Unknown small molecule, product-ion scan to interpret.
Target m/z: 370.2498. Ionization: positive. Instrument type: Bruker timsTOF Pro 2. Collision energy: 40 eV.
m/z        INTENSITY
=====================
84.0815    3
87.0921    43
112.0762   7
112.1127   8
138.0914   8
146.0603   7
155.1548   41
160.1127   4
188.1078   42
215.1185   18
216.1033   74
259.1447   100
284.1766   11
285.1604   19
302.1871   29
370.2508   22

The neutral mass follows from [M+H]+ as 370.2498 - 1.0073 = 369.2425 Da.
Exam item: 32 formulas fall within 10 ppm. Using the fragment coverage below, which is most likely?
C15H31N9S +0.6 ppm, 78%
C22H31N3O2 +2.4 ppm, 100%
C12H29F2N9O2 +3.5 ppm, 85%
C15H28FN9O +6.6 ppm, 78%
We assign C22H31N3O2, which fits the MS/MS peaks best (+2.4 ppm; RDBE = 9).
What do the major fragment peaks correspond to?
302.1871 C17H24N3O2+, loss of C5H8
285.1604 C17H21N2O2+, loss of C5H11N
284.1766 C17H22N3O+, loss of C5H10O
259.1447 C15H19N2O2+, loss of C7H13N
216.1033 C13H14NO2+, loss of C9H18N2
215.1185 C13H15N2O+, loss of C9H17NO
188.1078 C12H14NO+, loss of C10H18N2O
155.1548 C9H19N2+, loss of C13H13NO2
87.0921 C4H11N2+, loss of C18H21NO2
The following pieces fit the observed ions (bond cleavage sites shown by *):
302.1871 *N1CCN(C(=O)C2CCN(c3cc(C)cc(C)c3)C2=O)CC1
285.1604 *CCN(CC*)C(=O)C1CCN(c2cc(C)cc(C)c2)C1=O
216.1033 *C(=O)C1CCN(c2cc(C)cc(C)c2)C1=O
188.1078 *C1CCN(c2cc(C)cc(C)c2)C1=O
Final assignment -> 3-(4-cyclopentylpiperazine-1-carbonyl)-1-(3,5-dimethylphenyl)pyrrolidin-2-one, C22H31N3O2, Cc1cc(C)cc(N2CCC(C(=O)N3CCN(C4CCCC4)CC3)C2=O)c1
Stereoisomers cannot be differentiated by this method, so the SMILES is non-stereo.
